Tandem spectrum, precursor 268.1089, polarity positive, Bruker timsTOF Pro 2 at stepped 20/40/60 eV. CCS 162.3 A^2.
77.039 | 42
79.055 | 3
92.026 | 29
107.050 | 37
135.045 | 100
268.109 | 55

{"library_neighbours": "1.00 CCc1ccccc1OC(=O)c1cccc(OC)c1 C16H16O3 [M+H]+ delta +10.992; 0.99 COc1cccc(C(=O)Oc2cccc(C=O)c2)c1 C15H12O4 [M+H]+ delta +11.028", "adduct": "[M+H]+", "candidate_formulas": "C10H16F3N3S (-0.3 ppm), C15H13N3O2 (+3.2 ppm), C10H14ClN7 (+6.4 ppm), C11H19ClFNO3 (-8.0 ppm), C8H10FN9O (+8.9 ppm); 19 CHNOPSFCl formulas within 10 ppm", "formula": "C15H13N3O2", "precursor_ion": "C15H14N3O2+", "fragments": "107.050 C7H7O+, 77.039 C6H5+", "smiles": "o1nc(-c2ncccc2C)nc1-c1cccc(OC)c1"}
